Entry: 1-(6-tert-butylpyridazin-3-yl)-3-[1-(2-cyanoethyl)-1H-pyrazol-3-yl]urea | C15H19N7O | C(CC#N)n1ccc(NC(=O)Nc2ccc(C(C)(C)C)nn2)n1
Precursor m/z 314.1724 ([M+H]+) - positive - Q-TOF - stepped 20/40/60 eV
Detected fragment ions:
dominant (over 30%): m/z 152.1187 314.1726 110.0351 178.0981
intermediate (5 to 30%): m/z 163.0619 84.0556 163.0747 122.0717 96.0557
minor (up to 5%): m/z 122.0350 82.0399 136.0869 109.0637 148.0511
